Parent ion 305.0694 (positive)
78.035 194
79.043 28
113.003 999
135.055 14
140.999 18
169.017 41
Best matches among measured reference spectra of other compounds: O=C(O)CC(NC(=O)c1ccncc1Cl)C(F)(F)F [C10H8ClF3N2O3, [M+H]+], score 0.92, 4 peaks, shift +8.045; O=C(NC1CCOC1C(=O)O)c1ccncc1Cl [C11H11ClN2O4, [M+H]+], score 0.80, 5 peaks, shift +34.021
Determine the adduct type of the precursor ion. [M+H]+
Predicted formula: C15H13ClN2O3
Which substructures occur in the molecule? carboxylic acid; amide; benzene ring; pyridine; aryl chloride
Structural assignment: O=C(NCC(C(=O)O)c1ccccc1)c1ccncc1Cl
Instrument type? Bruker timsTOF Pro 2
Which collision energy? 60 eV
CCS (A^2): 173.8
